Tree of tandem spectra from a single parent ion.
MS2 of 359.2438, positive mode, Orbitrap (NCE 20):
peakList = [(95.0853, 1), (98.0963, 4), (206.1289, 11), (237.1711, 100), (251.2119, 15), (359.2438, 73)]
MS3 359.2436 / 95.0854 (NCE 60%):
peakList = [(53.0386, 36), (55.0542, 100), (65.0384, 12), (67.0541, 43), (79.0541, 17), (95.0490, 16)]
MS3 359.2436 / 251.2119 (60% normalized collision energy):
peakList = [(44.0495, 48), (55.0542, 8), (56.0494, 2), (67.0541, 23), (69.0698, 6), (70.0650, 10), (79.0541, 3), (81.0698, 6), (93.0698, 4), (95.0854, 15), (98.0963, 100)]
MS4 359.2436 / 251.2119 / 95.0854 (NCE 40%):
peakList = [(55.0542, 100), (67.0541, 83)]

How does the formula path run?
C20H31N4O2+, minus C13H20N4O2 gives C7H11+
C20H31N4O2+, minus C5H4N2O gives C15H27N2O+, minus C8H16N2O gives C7H11+
{"adduct": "[M+H]+", "formula": "C20H30N4O2", "smiles": "C1CCN(C(=O)Cc2ccn[nH]2)CCC1N(C)C(=O)C1CC2(CCC2)C1"}
